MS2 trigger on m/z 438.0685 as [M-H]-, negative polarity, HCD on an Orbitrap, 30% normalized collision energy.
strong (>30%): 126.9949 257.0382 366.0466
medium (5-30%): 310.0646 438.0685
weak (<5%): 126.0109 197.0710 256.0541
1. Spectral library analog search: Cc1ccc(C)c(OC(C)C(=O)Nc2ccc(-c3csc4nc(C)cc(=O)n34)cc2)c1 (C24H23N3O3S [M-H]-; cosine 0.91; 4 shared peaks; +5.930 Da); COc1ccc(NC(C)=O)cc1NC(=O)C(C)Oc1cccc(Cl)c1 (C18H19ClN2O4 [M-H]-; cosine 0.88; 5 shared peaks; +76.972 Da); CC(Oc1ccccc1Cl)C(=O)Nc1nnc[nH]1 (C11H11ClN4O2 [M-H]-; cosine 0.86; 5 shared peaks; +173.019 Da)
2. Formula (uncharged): C22H18ClN3O3S
3. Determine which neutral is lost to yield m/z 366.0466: C3H4O2
4. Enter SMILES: CC(Oc1cccc(Cl)c1)C(=O)Nc1ccc2c(c1)Sc1ncccc1C(=O)N2C
